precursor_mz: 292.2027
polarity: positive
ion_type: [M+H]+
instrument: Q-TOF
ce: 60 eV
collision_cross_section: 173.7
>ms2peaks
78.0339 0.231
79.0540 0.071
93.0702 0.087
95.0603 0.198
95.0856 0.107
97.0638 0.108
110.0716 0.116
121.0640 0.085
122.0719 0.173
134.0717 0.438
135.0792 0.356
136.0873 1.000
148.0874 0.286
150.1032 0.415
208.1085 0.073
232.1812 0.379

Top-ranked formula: C16H25N3O2. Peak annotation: 232.1812 C14H22N3+, 150.1032 C8H12N3+, 148.0874 C8H10N3+, 136.0873 C7H10N3+, 134.0717 C7H8N3+. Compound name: methyl 3-(2-cyclohexylethyl)-5H,6H,7H,8H-[1,2,4]triazolo[4,3-a]pyridine-6-carboxylate. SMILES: C1(C(=O)OC)CCc2nnc(CCC3CCCCC3)n2C1.
